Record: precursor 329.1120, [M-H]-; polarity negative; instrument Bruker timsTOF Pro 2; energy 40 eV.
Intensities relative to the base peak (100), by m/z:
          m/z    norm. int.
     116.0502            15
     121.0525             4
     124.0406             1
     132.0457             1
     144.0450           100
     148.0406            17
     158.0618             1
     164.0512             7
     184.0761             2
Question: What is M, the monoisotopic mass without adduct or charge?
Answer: 330.1191
Question: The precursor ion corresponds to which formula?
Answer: C15H16F3N2O3-
Question: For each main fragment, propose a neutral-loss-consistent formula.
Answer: 148.0406 C8H6NO2-, 144.0450 C9H6NO-, 116.0502 C8H6N-
Question: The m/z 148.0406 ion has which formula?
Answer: C8H6NO2-
Question: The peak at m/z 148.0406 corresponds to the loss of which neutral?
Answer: C7H10F3NO
Question: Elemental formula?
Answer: C15H17F3N2O3
Question: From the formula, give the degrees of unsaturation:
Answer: 7
Question: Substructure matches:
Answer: amide; lactam; benzene ring; trifluoromethyl
Question: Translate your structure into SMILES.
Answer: Cc1ccc(NC(=O)C2CC(=O)N(C)C2)c(OCC(F)(F)F)c1
